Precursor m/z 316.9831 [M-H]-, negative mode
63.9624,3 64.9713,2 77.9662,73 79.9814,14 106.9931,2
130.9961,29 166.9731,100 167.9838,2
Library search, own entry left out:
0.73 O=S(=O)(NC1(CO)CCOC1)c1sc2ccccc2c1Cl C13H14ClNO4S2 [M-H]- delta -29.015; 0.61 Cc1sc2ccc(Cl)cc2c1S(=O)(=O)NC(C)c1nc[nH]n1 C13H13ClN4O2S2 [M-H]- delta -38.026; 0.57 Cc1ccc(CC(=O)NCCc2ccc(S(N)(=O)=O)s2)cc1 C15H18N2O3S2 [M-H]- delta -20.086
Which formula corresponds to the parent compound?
C11H11ClN2O3S2
Enter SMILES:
NC(=O)CCNS(=O)(=O)c1cc2cc(Cl)ccc2s1
Which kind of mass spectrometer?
Bruker timsTOF Pro 2
Which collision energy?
60 eV
Collision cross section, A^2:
168.8
